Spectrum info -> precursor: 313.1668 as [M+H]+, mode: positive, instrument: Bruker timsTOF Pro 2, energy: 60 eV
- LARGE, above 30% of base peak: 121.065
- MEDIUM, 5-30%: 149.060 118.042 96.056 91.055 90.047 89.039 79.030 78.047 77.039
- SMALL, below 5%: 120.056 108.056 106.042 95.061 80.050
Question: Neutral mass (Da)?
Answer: 312.1586
Question: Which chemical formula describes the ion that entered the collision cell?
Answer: C17H21N4O2+
Question: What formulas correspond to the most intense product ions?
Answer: 121.065 C8H9O+; 91.055 C7H7+; 77.039 C6H5+
Question: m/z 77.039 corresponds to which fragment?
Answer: C6H5+
Question: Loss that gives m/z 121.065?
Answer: C9H12N4O
Question: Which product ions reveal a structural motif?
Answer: 91.055 = benzyl/tropylium, 77.039 = phenyl
Question: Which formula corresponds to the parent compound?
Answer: C17H20N4O2
Question: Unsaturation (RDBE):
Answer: 10
Question: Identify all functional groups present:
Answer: ester, methoxy, tertiary amine, aniline nitrogen, benzene ring, piperazine, pyrimidine
Question: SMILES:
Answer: COC(=O)c1ccc(CN2CCN(c3ncccn3)CC2)cc1
